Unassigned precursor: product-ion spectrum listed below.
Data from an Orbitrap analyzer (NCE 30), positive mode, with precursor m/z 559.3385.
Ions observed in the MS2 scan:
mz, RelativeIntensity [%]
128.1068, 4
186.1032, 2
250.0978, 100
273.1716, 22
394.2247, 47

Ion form [M+H]+; neutral M computed as 559.3385 - 1.0073 = 558.3312.
Candidates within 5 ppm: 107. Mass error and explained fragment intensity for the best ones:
C32H50N2O2S2 -0.3 ppm, 100%
C27H43ClN10O +0.4 ppm, 100%
C32H42N6O3 -1.1 ppm, 100%
C31H46N2O7 +1.3 ppm, 100%
Product-ion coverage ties C32H42N6O3 with C31H46N2O7; formula assigned as C32H42N6O3 (-1.1 ppm, RDBE 15).
The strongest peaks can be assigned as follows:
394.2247 C22H28N5O2+, loss of C10H15NO
273.1716 C15H21N4O+, loss of C17H22N2O2
250.0978 C15H12N3O+, loss of C17H31N3O2
128.1068 C7H14NO+, loss of C25H29N5O2
Fragmentation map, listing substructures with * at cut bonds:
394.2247 *Cc1ccc2nc(NCCCN3CCOCC3)n(Cc3nc(C)ccc3O)c2c1
250.0978 *Cc1ccc2nc(*)n(Cc3nc(C)ccc3O)c2c1
128.1068 *CCCN1CCOCC1
In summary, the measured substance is Cc1ccc(CCCO)c(NCc2ccc3nc(NCCCN4CCOCC4)n(Cc4nc(C)ccc4O)c3c2)c1, of composition C32H42N6O3.
